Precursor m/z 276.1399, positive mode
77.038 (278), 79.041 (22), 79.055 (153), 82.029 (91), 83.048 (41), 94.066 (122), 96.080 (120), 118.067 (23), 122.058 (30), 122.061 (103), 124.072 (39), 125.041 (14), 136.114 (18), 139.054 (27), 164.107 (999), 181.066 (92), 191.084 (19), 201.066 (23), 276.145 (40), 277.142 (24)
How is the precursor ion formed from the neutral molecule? [M+H-H2O]+
Which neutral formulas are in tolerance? C16H20FNO3 (+1.6 ppm), C12H19N7S (+3.2 ppm), C14H17F2N5 (-6.9 ppm), C14H20ClN5 (+8.4 ppm), C13H24FNO3S (-9.9 ppm); 19 CHNOPSFCl formulas within 10 ppm
Which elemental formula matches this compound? C16H20FNO3
What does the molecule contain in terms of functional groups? amide, alcohol, benzene ring, pyrrolidine, aryl fluoride
Proper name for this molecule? 4-(2-fluorophenoxy)-1-{7-hydroxy-5-azaspiro[2.4]heptan-5-yl}butan-1-one
Any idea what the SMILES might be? O=C(CCCOc1ccccc1F)N1CC(O)C2(CC2)C1
Instrument: Bruker timsTOF Pro 2
Collision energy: stepped 20/40/60 eV
Collision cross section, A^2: 161.6
